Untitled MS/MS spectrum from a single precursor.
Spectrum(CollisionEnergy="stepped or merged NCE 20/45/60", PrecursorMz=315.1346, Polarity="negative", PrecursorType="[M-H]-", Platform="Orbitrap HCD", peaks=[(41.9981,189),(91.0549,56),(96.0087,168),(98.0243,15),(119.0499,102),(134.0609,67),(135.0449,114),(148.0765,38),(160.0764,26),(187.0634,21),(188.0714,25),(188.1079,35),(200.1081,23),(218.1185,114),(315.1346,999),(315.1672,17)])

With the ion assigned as [M-H]-, the free molecule has mass 315.1346 + 1.0073 = 316.1419.
Searched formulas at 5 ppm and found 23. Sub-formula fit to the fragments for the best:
C17H20N2O4 -1.4 ppm, 100%
C11H21N6O3P +1.9 ppm, 100%
C10H17FN8O3 +3.5 ppm, 98%
Coverage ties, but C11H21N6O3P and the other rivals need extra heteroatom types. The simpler C17H20N2O4 is right (-1.4 ppm; RDBE 9).
Candidate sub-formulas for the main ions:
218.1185 C13H16NO2-, loss of C4H3NO2
188.1079 C12H14NO-, loss of C5H5NO3
148.0765 C9H10NO-, loss of C8H9NO3
134.0609 C8H8NO-, loss of C9H11NO3
119.0499 C8H7O-, loss of C9H12N2O3
96.0087 C4H2NO2-, loss of C13H17NO2
91.0549 C7H7-, loss of C10H12N2O4
41.9981 CNO-, loss of C16H19NO3; cyanate
Possible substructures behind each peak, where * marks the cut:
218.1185 *Cc1ccc(C(=O)N2CCCC2CO)cc1
119.0499 *Cc1ccc(C(*)=O)cc1
96.0087 *C1CC(=O)NC1=O
91.0549 *Cc1ccc(*)cc1
Confirmed: O=C1CC(Cc2ccc(C(=O)N3CCCC3CO)cc2)C(=O)N1 (C17H20N2O4).
